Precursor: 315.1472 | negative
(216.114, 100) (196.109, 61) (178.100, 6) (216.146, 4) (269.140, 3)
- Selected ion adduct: [M+HCOO]-
- Formulas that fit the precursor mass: C12H19FN4O2 (-0.8 ppm), C13H23N2O2P (-2.7 ppm), C11H23FO6 (+4.2 ppm), C12H22N4OS (-9.0 ppm); 16 CHNOPSFCl formulas within 10 ppm
- Proposed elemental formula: C12H19FN4O2
- Report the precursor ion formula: C13H20FN4O4-
- Which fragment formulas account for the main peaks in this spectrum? 216.114 C12H14N3O-; 196.109 C9H14N3O2-
- SMILES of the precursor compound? CCN(CCC#N)C(=O)CN1CC(F)CC1C(N)=O
- MS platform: Bruker timsTOF Pro 2
- Energy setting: 20 eV
- CCS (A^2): 167.8
